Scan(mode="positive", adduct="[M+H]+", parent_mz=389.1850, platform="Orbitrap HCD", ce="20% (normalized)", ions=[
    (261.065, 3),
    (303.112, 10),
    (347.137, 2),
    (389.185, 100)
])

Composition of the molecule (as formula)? C19H25ClN6O
Output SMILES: c1(Nc2nc(NC(CO)C(C)C)nc3c2ncn3C(C)C)cccc(Cl)c1
Library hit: purvalanol A
